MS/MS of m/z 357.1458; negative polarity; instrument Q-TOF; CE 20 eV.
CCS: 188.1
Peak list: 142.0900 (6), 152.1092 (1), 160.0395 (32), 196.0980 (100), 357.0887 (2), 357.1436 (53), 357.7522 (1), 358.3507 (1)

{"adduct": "[M-H]-", "neutral_mass": "358.1529", "candidate_formulas": "C19H22N2O5 (+0.6 ppm), C20H26N2S2 (-1.9 ppm), C14H22F4N2O4 (+4.2 ppm), C10H21F3N8OS (+5.5 ppm), C12H22ClF3N6O (+9.8 ppm); 75 CHNOPSFCl formulas within 10 ppm", "formula": "C19H22N2O5", "fragments": "196.0980 C10H14NO3-, 160.0395 C9H6NO2-", "groups": "carboxylic acid, amide, imide, benzene ring", "smiles": "Cc1ccc2c(c1)C(=O)N(CCC(=O)NC1(C(=O)O)CCCCC1)C2=O"}
